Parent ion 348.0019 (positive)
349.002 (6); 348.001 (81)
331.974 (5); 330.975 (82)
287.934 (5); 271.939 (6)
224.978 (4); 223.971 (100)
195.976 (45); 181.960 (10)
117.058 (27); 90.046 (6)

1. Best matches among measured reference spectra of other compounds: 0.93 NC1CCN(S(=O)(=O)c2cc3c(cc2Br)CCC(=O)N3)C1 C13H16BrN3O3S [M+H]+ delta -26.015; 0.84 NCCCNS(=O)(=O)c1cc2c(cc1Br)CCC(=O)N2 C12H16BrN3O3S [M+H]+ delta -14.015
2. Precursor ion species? [M+H]+
3. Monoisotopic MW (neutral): 346.9939
4. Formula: C11H14BrN3O3S
5. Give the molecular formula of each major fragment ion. 331.974 C10H11BrN3O3S+; 330.975 C11H12BrN2O3S+; 287.934 C9H7BrNO3S+; 271.939 C9H7BrNO2S+; 223.971 C9H7BrNO+; 195.976 C8H7BrN+; 181.960 C7H5BrN+; 117.058 C8H7N+
6. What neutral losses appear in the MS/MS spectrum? H3N (ammonia) to 330.975
7. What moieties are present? lactam; primary amine; sulfonamide; benzene ring; aryl bromide
8. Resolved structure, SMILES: C(CN)NS(=O)(=O)c1cc2c(cc1Br)CCC(=O)N2
9. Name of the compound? N-(2-aminoethyl)-6-bromo-2-oxo-1,2,3,4-tetrahydroquinoline-7-sulfonamide
10. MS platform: Bruker timsTOF Pro 2
11. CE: stepped 20/40/60 eV
12. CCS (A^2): 177.1
